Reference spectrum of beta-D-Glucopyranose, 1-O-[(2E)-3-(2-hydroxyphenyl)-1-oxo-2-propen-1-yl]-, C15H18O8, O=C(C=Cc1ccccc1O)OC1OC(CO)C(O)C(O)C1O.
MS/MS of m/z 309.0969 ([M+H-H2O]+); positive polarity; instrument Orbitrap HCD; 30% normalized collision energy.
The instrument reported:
major, >30%: m/z 147.0439
moderate, 5-30%: m/z 119.0488, 109.0282, 81.0332
minor, <5%: m/z 85.0282, 69.0333
